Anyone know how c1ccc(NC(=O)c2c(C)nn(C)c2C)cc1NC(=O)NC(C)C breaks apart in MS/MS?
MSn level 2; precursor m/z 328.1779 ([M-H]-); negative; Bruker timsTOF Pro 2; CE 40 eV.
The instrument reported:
<peaks>
[90.035,6%]
[107.062,17%]
[109.077,37%]
[133.041,100%]
[152.083,11%]
[243.125,82%]
[269.103,7%]
</peaks>
Collision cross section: 184.3
